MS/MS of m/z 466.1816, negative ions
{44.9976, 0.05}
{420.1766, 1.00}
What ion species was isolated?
[M+HCOO]-
So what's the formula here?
C21H28FN3O3S
Major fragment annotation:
420.1766 C21H27FN3O3S-
Annotated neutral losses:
CH2O2 (formic acid from the adduct) to 420.1766
Which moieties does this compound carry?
tertiary amine, aniline nitrogen, sulfonamide, benzene ring, piperazine, aryl fluoride
Structure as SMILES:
CCCOc1ccc(S(=O)(=O)NCCN2CCN(c3ccc(F)cc3)CC2)cc1
Instrument:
Orbitrap ID-X
Which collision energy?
NCE 20%
